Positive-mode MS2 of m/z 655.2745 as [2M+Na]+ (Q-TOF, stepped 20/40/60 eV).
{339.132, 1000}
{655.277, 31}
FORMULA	C17H20N2O4
